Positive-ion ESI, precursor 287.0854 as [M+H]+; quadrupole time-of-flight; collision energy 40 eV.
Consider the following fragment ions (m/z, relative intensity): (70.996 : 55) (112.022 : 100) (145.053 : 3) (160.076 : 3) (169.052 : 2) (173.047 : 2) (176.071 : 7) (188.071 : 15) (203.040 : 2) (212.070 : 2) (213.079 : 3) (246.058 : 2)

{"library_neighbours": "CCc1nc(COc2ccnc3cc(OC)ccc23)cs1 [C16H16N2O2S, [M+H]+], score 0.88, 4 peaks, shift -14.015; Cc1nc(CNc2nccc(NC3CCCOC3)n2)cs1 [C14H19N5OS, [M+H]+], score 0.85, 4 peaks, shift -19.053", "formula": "C15H14N2O2S", "precursor_ion": "C15H15N2O2S+", "fragments": "188.071 C11H10NO2+; 176.071 C10H10NO2+; 112.022 C5H6NS+", "rdbe": "10", "groups": "methoxy, benzene ring, pyridine, thiazole", "smiles": "COc1ccc2c(OCc3csc(C)n3)ccnc2c1"}
